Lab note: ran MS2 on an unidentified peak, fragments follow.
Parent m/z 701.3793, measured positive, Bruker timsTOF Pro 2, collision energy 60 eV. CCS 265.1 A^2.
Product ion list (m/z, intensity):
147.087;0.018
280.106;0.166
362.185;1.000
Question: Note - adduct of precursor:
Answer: [2M+Na]+
Question: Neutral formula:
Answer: C20H25N3O2
Question: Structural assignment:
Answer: O=C(c1ccccc1)N1CCC(c2nc(C3CCCCC3)no2)CC1
